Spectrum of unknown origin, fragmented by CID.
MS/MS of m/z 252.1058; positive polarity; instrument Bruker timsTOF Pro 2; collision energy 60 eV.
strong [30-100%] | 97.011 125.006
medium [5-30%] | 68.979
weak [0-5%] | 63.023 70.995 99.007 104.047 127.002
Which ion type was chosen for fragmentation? [M+H-NH3]+. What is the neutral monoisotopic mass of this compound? 268.1245. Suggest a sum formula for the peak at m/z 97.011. C5H5S+. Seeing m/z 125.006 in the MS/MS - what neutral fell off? C7H13NO. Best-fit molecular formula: C13H20N2O2S. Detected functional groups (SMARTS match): amide; thiophene. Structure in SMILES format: CCC(NC(=O)c1cscc1C)(C(N)=O)C(C)C.
